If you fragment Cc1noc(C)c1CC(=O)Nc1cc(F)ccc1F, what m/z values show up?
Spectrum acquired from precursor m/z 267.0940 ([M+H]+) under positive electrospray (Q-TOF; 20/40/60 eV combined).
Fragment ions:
strong (>30%): 101.020 128.031 [C6H4F2N+] 267.094 [C13H13F2N2O2+]
medium (5-30%): 108.025 [C6H3FN+] 110.060 [C6H8NO+] 112.076 [C6H10NO+] 156.026 [C7H4F2NO+]
weak (<5%): 69.034 70.065 [C4H8N+] 96.045 [C5H6NO+] 138.055 [C7H8NO2+] 154.047 [C8H6F2N+] 225.083 [C11H11F2N2O+]
